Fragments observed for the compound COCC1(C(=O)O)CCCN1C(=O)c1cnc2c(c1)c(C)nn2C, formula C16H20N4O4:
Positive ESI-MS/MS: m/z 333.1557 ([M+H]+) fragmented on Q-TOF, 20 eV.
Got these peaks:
msms = {114.092: 16, 174.067: 100, 176.083: 3, 257.141: 3, 287.151: 2, 301.131: 14, 333.157: 44}
CCS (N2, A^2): 179.2
